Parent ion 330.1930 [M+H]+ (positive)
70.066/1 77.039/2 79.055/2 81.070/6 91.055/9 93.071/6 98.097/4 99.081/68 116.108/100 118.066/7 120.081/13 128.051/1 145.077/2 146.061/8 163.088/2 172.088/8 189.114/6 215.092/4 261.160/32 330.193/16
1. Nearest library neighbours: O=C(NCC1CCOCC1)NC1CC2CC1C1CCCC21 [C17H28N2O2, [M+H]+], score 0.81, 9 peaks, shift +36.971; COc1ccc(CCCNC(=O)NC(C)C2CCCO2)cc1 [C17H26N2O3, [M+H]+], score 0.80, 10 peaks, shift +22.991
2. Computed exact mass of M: 329.1852
3. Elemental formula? C17H23N5O2
4. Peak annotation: 261.160 C15H21N2O2+; 172.088 C10H10N3+; 146.061 C9H8NO+; 120.081 C8H10N+; 118.066 C8H8N+; 116.108 C6H14NO+; 99.081 C6H11O+; 91.055 C7H7+
5. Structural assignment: CC(NC(=O)NCc1ccc(Cn2cncn2)cc1)C1CCCO1
6. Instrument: Bruker timsTOF Pro 2
7. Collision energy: 20/40/60 eV combined
8. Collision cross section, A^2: 172.9
